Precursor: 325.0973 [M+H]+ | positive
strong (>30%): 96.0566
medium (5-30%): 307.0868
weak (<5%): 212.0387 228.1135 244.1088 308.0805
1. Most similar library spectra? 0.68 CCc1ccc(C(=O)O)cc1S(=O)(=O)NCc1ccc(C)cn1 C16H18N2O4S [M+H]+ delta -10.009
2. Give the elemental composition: C13H16N4O4S
3. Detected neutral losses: H2O (water) to 307.0868
4. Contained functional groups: carboxylic acid, sulfonamide, benzene ring
5. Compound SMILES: Cc1ccc(S(=O)(=O)NCc2cnn(C)n2)c(C)c1C(=O)O
6. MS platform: Bruker timsTOF Pro 2
7. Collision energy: 20 eV
8. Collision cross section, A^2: 175.8
